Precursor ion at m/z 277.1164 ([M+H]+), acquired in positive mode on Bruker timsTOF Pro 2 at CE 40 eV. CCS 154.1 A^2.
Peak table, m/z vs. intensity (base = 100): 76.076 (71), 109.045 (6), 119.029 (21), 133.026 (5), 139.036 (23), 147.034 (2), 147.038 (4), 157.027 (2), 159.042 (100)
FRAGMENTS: 159.042 C8H6F3+, 133.026 C6H4F3+, 119.029 C8H4F+, 109.045 C7H6F+, 76.076 C3H10NO+
FORMULA: C12H15F3N2O2
SMILES: O=C(NCCCO)NCCc1cc(F)c(F)c(F)c1
